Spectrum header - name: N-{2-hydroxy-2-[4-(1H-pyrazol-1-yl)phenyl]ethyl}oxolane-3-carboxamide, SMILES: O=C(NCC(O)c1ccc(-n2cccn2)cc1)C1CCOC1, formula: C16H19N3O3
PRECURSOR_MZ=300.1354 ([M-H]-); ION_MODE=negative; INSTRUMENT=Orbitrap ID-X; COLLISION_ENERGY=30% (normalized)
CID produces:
'96.0447': 9, '108.0450': 13, '126.0553': 55, '138.0554': 11, '156.0657': 100, '173.0715': 9, '270.1241': 10, '282.1235': 8, '300.1352': 13
